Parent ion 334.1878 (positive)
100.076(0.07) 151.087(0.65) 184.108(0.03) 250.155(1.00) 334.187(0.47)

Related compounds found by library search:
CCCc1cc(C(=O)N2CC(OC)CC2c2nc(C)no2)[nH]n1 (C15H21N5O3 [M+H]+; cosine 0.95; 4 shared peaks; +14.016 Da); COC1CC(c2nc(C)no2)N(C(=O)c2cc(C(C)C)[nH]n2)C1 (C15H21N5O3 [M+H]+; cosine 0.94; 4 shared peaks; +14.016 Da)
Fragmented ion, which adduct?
[M+H]+
What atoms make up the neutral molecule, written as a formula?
C16H23N5O3
RDBE:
8
Enter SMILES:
COC1CC(c2nc(C)no2)N(C(=O)c2cc(CC(C)C)n[nH]2)C1
Which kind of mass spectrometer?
Bruker timsTOF Pro 2
CE:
20 eV
Collision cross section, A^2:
181.4
